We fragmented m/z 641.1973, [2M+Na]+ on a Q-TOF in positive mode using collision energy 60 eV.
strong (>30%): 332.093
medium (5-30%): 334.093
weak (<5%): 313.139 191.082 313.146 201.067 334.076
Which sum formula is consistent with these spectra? C15H19NO4S. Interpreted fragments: 332.093 C15H19NNaO4S+. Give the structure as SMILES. O=C(O)C1CC2CCCCC2N1S(=O)(=O)c1ccccc1.
